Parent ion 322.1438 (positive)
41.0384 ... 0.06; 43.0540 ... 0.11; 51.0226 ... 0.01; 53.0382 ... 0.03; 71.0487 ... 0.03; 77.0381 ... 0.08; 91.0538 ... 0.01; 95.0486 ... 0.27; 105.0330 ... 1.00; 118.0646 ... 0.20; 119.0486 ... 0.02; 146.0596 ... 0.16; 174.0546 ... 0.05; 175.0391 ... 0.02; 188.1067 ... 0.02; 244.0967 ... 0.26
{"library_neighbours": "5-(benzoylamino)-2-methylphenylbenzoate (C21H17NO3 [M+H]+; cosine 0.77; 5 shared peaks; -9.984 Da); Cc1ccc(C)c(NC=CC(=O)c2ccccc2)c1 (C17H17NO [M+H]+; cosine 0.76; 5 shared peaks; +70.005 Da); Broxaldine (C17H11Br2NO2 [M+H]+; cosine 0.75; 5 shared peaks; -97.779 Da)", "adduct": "[M+H]+", "candidate_formulas": "C20H19NO3 (+0.1 ppm), C18H21F2NS (+0.8 ppm), C14H20N5O2P (+3.3 ppm), C15H19F4NO2 (+4.1 ppm), C13H16FN7O2 (+4.9 ppm); 21 CHNOPSFCl formulas within 5 ppm", "formula": "C20H19NO3", "fragments": "244.0967 C14H14NO3+; 174.0546 C10H8NO2+; 146.0596 C9H8NO+; 118.0646 C8H8N+; 105.0330 C7H5O+; 77.0381 C6H5+; 43.0540 C3H7+; 41.0384 C3H5+", "diagnostic_ions": "105.0330 = benzoyl, 77.0381 = phenyl", "class": "Organooxygen compounds", "smiles": "Cc1c(C(=O)c2ccccc2)oc2cc(NC(=O)C(C)C)ccc12", "instrument": "Orbitrap ID-X", "collision_energy": "NCE 60%"}
